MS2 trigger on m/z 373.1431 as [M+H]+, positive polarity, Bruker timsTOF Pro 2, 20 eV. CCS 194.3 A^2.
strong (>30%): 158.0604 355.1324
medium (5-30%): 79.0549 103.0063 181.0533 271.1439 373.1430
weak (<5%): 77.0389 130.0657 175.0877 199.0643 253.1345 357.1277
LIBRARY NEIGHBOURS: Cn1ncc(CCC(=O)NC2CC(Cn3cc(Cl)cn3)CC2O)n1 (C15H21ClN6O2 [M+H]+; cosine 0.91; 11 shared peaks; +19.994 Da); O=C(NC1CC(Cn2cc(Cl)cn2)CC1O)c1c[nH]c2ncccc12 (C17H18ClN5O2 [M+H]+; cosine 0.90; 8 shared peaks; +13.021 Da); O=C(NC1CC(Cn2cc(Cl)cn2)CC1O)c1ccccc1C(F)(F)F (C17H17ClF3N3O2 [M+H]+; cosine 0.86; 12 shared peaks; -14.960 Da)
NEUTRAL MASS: 372.1353
FORMULA: C19H21ClN4O2
SMILES: Cc1cc(C#N)cc(C)c1C(=O)NC1CC(Cn2cc(Cl)cn2)CC1O
